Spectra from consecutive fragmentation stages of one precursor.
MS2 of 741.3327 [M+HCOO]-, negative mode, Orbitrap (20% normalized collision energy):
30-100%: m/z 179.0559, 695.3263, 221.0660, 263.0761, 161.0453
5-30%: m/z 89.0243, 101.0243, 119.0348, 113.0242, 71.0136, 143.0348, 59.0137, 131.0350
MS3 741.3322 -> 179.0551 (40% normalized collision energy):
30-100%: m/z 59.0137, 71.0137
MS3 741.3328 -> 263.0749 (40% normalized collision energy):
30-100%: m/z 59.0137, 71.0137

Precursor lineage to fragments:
C36H53O16- -(C30H42O10)-> C6H11O6-
Molecular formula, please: C35H52O14. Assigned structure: OC1C(OC2CCC3(C)C(=CCC4C3CCC3(C)C(=C5COC(=O)C5)CCC43O)C2)OC(CO)C(O)C1OC1OC(CO)C(O)C(O)C1O.
